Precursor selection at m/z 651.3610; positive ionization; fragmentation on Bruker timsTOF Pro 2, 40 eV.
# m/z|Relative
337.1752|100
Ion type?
[2M+Na]+
Give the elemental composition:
C16H22N6O
Major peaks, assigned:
337.1752 C16H22N6NaO+
